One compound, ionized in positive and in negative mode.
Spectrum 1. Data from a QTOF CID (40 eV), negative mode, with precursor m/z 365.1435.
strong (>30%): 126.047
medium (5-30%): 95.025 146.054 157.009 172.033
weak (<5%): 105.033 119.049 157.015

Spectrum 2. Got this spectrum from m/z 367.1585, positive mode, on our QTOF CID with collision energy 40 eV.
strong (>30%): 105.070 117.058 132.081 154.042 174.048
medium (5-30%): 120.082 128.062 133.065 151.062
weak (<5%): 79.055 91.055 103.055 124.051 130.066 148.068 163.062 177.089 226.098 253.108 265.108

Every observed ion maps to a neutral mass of 366.1508 from 365.1435 as [M-H]-, 366.1512 from 367.1585 as [M+H]+.
{"formula": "C17H20F2N4O3", "fragments": "from the [M+H]+ precursor, 174.048 C6H6F2N3O+; 154.042 C6H5FN3O+; 133.065 C9H9O+; 132.081 C9H10N+; 105.070 C8H9+", "smiles": "Cn1cc(NC(=O)NCC2(c3ccccc3)COCCO2)c(C(F)F)n1"}
